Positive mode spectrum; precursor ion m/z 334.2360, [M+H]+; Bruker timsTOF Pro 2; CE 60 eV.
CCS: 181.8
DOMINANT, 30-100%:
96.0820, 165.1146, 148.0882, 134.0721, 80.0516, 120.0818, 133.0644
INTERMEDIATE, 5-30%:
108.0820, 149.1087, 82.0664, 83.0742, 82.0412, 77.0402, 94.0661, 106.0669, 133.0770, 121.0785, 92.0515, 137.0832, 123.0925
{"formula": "C16H27N7O", "smiles": "COCc1n[nH]c(C2CCCCN2Cc2ncnn2C(C)(C)C)n1"}
